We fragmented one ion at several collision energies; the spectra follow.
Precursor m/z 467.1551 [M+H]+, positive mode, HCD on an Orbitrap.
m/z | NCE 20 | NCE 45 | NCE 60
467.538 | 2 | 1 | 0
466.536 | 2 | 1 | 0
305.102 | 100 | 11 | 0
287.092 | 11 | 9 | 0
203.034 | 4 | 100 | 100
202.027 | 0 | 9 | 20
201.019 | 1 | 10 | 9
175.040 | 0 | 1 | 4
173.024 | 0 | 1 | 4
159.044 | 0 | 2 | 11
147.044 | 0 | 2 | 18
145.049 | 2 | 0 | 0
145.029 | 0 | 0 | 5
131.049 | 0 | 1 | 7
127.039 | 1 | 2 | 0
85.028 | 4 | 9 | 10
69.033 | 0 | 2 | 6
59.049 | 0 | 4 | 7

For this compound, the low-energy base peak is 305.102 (C16H17O6+) and the high-energy base peak is 203.034 (C11H7O4+).
{"fragments": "305.102 C16H17O6+; 287.092 C16H15O5+; 203.034 C11H7O4+; 202.027 C11H6O4+; 159.044 C10H7O2+", "formula": "C22H26O11", "smiles": "CC(C)(OC1OC(CO)C(O)C(O)C1O)C(O)COc1c2ccoc2cc2oc(=O)ccc12"}
